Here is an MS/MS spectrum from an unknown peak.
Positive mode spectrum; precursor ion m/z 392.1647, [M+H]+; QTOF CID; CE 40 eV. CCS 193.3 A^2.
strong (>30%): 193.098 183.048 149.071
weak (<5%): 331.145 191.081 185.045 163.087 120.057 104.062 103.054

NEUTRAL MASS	391.1566
PRECURSOR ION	C19H26N3O4S+
FRAGMENTS	193.098 C10H13N2O2+; 183.048 C9H11O2S+; 149.071 C8H9N2O+; 104.062 C8H8+
FORMULA	C19H25N3O4S
RDBE	9
GROUPS	amide, benzene ring, pyrazole
SMILES	Cc1ccc(CNC(=O)c2nn(C)c3c2CC(C)OC3C)cc1S(C)(=O)=O
